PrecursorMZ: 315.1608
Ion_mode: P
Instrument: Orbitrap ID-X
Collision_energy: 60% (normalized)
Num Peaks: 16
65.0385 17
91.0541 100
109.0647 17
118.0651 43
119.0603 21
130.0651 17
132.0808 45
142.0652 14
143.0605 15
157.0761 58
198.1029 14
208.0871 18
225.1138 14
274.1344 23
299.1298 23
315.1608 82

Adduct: [M+H]+
Formula: C20H18N4
Smiles: c12nn(-c3ccc(C)cc3)cc1c(-c1ccc(C)cc1)nnc2C
